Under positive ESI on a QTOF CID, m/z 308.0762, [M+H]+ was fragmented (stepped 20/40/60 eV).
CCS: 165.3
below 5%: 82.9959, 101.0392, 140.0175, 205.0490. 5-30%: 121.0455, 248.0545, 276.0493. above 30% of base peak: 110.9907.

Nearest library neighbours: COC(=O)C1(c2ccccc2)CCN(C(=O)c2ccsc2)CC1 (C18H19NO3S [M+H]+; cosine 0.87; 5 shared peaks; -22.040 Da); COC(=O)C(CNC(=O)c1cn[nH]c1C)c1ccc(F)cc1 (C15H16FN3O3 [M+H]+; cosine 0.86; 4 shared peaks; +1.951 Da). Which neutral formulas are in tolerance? C15H14FNO3S (+3.5 ppm), C8H19Cl2N3O5 (-4.1 ppm), C16H7F2N5 (+6.4 ppm), C12H12F3NO5 (+7.1 ppm); 56 CHNOPSFCl formulas within 10 ppm. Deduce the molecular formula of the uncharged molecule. C15H14FNO3S. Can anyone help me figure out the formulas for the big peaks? 276.0493 C14H11FNO2S+; 248.0545 C13H11FNOS+; 121.0455 C8H6F+. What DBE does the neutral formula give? 9. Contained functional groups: ester, amide, methoxy, benzene ring, thiophene, aryl fluoride. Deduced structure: COC(=O)C(CNC(=O)c1cccs1)c1ccc(F)cc1. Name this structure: methyl 2-(4-fluorophenyl)-3-[(thiophen-2-yl)formamido]propanoate.
